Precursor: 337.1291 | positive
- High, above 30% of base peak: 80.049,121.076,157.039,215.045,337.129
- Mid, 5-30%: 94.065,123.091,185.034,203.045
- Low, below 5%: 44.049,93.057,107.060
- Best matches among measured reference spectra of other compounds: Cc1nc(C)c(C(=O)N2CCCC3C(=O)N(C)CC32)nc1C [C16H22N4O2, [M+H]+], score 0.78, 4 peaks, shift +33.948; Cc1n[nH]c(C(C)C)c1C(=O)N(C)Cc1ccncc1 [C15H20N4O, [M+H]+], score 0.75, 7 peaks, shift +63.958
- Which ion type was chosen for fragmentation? [M+H]+
- Neutral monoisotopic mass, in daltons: 336.1222
- Molecular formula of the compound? C18H16N4O3
- Identify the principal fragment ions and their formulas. 157.039 C9H5N2O+, 121.076 C7H9N2+, 80.049 C5H6N+
- Structural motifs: amide, benzene ring, pyridine, pyrazole
- What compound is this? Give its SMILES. CN(Cc1ccncc1)C(=O)c1cn[nH]c1-c1ccc2c(c1)OCO2
- Compound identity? 5-(1,3-dioxaindan-5-yl)-N-methyl-N-[(pyridin-4-yl)methyl]-1H-pyrazole-4-carboxamide
- Instrument: Orbitrap ID-X
- Collision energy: stepped or merged NCE 20/45/60
